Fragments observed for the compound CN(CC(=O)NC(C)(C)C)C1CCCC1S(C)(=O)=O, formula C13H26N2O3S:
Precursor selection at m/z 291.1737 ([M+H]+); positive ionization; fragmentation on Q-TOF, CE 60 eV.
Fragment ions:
192.087:3 190.090:35[C8H16NO2S+] 111.104:16[C7H13N+] 110.096:39[C7H12N+] 108.081:3[C7H10N+] 96.081:86[C6H10N+] 95.073:2[C6H9N+] 94.065:6[C6H8N+] 84.081:2[C5H10N+] 82.996:4[C4H3S+] 82.065:41[C5H8N+] 81.070:11[C6H9+] 81.058:5[C5H7N+] 81.000:61[CH5O2S+] 79.054:4[C6H7+] 68.050:10[C4H6N+] 67.054:100[C5H7+] 65.039:15[C5H5+] 62.990:9[CH3OS+]
Collision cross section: 169.5
